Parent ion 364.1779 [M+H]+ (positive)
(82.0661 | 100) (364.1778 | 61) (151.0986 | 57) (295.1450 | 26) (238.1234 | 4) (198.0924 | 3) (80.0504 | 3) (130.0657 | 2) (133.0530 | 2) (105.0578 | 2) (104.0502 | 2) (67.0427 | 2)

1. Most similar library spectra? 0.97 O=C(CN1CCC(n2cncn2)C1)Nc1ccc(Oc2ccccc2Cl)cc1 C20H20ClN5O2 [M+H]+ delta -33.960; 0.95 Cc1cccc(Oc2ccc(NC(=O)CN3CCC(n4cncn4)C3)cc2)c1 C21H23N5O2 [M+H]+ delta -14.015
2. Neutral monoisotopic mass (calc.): 363.1695
3. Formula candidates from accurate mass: C12H25F4N5OS (-2.7 ppm), C20H21N5O2 (+3.0 ppm), C25H21N3 (-8.1 ppm); 54 CHNOPSFCl formulas within 10 ppm
4. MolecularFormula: C20H21N5O2
5. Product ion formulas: 295.1450 C18H19N2O2+, 151.0986 C7H11N4+, 82.0661 C5H8N+
6. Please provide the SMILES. O=C(CN1CCC(n2cncn2)C1)Nc1ccc(Oc2ccccc2)cc1
7. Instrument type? Bruker timsTOF Pro 2
8. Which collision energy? stepped 20/40/60 eV
9. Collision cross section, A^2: 199.3
